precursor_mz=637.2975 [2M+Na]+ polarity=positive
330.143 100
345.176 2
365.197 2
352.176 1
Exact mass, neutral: 307.1532. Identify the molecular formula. C15H21N3O4. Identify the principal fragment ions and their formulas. 330.143 C15H21N3NaO4+. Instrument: Bruker timsTOF Pro 2. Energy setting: 20/40/60 eV combined. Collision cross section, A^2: 257.9.
